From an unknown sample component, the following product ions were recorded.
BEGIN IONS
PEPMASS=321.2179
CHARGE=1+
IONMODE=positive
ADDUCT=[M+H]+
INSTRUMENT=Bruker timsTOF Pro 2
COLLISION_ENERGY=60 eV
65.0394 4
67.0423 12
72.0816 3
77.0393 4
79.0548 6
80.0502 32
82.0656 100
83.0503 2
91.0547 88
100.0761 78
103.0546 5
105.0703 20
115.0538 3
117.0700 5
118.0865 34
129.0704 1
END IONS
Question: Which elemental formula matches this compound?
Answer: C18H28N2O3
Question: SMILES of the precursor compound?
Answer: CC(C)C(CNC(=O)N1CC(O)CC1CO)Cc1ccccc1
